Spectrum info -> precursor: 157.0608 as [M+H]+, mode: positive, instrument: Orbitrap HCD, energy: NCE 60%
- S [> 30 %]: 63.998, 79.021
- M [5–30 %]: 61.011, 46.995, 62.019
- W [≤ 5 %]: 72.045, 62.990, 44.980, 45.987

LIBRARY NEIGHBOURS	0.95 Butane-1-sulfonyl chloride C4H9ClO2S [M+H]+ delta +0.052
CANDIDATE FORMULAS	C6H8N2O3 (+0.2 ppm), C4H10F2N2S (+1.6 ppm)
FORMULA	C6H8N2O3
